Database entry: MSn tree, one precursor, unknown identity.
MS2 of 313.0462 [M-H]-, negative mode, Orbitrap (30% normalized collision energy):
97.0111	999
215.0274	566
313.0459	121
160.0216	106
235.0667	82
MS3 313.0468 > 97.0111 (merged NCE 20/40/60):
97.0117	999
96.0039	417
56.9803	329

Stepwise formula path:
C16H13N2OS2- -(C11H8N2OS)-> C5H5S-
- Formula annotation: C16H14N2OS2
- In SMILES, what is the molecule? Cc1ccc(C(=O)NCc2cncc(-c3cccs3)c2)s1
